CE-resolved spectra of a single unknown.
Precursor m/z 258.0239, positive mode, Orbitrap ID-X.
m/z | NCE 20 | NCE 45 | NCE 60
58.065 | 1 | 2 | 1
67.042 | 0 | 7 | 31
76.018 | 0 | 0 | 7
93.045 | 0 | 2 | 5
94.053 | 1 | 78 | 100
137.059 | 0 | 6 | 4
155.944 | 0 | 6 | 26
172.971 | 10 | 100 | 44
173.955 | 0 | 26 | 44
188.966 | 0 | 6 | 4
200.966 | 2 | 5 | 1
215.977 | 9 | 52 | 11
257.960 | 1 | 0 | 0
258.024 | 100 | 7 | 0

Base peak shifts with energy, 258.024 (C9H13BrN3O+) first, then 94.053 (C5H6N2+) at the top of the ramp.
- Ionization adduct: [M+H]+
- Key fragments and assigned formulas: 215.977 C6H7BrN3O+, 172.971 C5H6BrN2+, 155.944 C5H3BrN+, 94.053 C5H6N2+, 67.042 C4H5N+
- MolecularFormula: C9H12BrN3O
- Structure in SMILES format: CC(C)NC(=O)c1cc(N)ncc1Br
